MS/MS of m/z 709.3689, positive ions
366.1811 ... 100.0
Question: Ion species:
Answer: [2M+Na]+
Question: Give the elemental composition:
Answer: C19H25N3O3
Question: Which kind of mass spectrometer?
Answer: Bruker timsTOF Pro 2
Question: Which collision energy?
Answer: 60 eV
Question: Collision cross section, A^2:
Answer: 266.7
